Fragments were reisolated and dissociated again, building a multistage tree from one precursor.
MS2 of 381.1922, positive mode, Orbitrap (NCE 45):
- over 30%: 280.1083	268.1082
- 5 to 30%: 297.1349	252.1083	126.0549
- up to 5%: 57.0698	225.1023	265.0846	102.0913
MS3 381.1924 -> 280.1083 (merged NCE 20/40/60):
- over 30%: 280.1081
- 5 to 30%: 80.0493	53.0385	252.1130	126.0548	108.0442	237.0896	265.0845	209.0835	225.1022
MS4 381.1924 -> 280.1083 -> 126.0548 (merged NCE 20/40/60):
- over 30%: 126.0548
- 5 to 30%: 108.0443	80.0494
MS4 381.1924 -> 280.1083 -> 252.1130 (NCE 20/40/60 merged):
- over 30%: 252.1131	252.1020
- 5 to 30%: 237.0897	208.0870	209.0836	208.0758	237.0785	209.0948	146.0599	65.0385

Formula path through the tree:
C21H25N4O3+ -(C5H11NO)-> C16H14N3O2+ -(CO)-> C15H14N3O+
Adduct	[M+H]+
Formula	C21H24N4O3
Smiles	COc1ccc(-c2cc3nc4c(c(=O)n3[nH]2)CN(C(=O)CC(C)C)CC4)cc1
